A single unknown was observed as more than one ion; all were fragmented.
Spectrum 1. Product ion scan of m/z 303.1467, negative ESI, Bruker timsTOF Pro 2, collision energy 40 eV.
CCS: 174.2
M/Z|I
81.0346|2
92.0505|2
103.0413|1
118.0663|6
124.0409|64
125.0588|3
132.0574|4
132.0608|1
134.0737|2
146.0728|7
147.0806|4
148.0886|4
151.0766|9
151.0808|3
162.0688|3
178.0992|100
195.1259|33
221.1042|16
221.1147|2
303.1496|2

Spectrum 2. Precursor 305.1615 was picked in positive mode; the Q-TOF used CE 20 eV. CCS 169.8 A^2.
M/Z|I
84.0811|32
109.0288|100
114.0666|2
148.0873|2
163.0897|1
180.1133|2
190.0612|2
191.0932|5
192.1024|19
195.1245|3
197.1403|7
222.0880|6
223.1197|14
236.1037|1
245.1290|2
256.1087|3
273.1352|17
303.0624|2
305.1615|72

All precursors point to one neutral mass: 304.1540 from 303.1467 as [M-H]-; 304.1542 from 305.1615 as [M+H]+.
formula: C15H20N4O3
fragments: from the [M+H]+ precursor, 273.1352 C14H17N4O2+, 223.1197 C10H15N4O2+, 192.1024 C11H14NO2+, 109.0288 C6H5O2+, 84.0811 C5H10N+
smiles: O=C(c1ccoc1C)N1CCCCC1c1nc(COC)n[nH]1
